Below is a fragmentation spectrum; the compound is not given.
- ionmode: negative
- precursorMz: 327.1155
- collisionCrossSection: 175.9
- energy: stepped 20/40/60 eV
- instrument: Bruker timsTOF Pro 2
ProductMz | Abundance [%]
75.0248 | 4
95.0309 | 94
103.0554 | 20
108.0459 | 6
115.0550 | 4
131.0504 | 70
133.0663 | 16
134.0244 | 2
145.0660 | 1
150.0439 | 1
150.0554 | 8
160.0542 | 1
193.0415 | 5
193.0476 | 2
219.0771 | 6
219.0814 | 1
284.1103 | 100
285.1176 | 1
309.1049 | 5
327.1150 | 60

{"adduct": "[M-H]-", "neutral_mass": "328.1223", "precursor_ion": "C18H16FN2O3-", "fragments": "284.1103 C17H15FNO2-; 131.0504 C9H7O-; 95.0309 C6H4F-", "neutral_losses": "CHNO (isocyanic acid) to 284.1103", "formula": "C18H17FN2O3", "rdbe": "11", "groups": "amide; benzene ring; aryl fluoride", "smiles": "N(C(=O)C1OCCc2ccccc21)C(C(N)=O)c1ccc(F)cc1"}
